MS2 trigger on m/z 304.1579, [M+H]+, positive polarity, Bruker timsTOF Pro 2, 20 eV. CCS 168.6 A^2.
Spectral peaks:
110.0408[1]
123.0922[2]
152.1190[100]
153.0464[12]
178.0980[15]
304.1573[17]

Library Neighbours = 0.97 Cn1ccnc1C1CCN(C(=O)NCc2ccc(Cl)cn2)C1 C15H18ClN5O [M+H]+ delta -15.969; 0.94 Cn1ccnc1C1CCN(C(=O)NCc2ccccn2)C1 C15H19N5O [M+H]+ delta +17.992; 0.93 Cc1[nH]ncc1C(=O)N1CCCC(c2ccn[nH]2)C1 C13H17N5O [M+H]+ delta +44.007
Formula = C15H18FN5O
Smiles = Cn1ccnc1C1CCN(C(=O)NCc2ncccc2F)C1
